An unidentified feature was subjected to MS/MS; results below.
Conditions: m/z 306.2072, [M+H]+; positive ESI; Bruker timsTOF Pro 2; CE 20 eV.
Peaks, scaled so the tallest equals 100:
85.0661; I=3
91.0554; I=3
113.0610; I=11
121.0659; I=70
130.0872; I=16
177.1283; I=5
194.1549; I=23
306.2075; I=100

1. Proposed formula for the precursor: C18H28NO3+
2. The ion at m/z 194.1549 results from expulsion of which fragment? C6H8O2
3. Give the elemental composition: C18H27NO3
4. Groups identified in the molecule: amide; methoxy; benzene ring
5. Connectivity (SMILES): COc1ccccc1CC(NC(=O)C1CCCOC1)C(C)C
